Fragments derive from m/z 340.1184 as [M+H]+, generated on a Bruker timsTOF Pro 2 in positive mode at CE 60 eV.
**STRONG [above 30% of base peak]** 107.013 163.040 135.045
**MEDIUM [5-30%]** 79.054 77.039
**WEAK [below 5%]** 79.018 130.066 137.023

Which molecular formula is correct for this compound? C19H17NO5. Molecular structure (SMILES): O=C(O)C1CN(C(=O)c2ccc3c(c2)OCCO3)Cc2ccccc21.
